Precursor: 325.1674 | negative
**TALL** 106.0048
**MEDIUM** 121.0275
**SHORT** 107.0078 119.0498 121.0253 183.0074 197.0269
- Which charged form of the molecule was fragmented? [M-H]-
- Possible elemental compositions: C18H22N4O2 (+1.2 ppm), C16H27N2O3P (-3.8 ppm), C12H27ClN4O4 (+8.0 ppm), C16H21F3N4 (+8.7 ppm); 34 CHNOPSFCl formulas within 10 ppm
- Determine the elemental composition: C18H22N4O2
- SMILES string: Cc1ccc(C(CNc2oc(C)nc2C#N)N2CCOCC2)cc1
- MS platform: Bruker timsTOF Pro 2
- Collision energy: 60 eV
- CCS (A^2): 186.9
